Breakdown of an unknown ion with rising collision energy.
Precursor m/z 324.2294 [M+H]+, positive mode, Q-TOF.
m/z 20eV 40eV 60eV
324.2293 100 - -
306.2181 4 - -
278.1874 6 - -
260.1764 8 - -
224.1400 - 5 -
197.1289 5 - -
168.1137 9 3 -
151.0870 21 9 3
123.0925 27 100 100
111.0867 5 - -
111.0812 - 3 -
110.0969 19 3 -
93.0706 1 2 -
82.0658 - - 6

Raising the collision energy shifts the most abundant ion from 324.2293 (C17H30N3O3+) to 123.0925 (C7H11N2+).
fragments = 151.0870 C8H11N2O+; 123.0925 C7H11N2+; 110.0969 C7H12N+
formula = C17H29N3O3
smiles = C1C(OCC)C(C)(C)C1(O)CNC(=O)Cc1c(C)nn(C)c1C
name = N-[(3-ethoxy-1-hydroxy-2,2-dimethylcyclobutyl)methyl]-2-(1,3,5-trimethyl-1H-pyrazol-4-yl)acetamide
